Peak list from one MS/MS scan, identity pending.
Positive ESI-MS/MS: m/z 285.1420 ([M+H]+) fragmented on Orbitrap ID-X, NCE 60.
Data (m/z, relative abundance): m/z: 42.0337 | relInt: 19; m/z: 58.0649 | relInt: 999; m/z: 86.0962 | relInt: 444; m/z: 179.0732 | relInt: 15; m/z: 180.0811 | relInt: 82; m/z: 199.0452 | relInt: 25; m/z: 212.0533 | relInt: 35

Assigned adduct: [M+H]+. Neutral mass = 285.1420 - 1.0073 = 284.1347 Da.
Of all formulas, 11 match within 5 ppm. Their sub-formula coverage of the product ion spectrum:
C17H20N2S 0.0 ppm, 100%
C11H19F3N2O3 -0.2 ppm, 94%
C9H16N8O3 +0.7 ppm, 94%
C7H18F2N8S +1.4 ppm, 98%
C9H24N4O2S2 +2.3 ppm, 100%
Fragment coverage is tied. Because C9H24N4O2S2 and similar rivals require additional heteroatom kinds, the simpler C17H20N2S is chosen (0.0 ppm; RDBE 9).
Diagnostic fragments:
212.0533 C13H10NS+, loss of C4H11N
180.0811 C13H10N+, loss of C4H11NS
86.0962 C5H12N+, loss of C12H9NS
58.0649 C3H8N+, loss of C14H13NS; dimethyliminium
Annotation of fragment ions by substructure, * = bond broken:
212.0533 *CN1c2ccccc2Sc2ccccc21
86.0962 *CCCN(C)C
58.0649 *CN(C)C
What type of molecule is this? Organoheterocyclic compounds > Benzothiazines > Phenothiazines
Assigned: promazine / C17H20N2S / CN(C)CCCN1c2ccccc2Sc2ccccc21
